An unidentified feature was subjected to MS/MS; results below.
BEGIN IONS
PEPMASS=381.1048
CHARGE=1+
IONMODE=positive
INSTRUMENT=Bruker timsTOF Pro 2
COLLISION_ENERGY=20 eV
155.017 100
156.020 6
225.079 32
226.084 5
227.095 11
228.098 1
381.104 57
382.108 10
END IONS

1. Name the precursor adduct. [M+H]+
2. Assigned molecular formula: C18H21ClN2O3S
3. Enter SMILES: COc1ccc(Cl)c(N2CCN(Cc3cc(C(=O)O)sc3C)CC2)c1
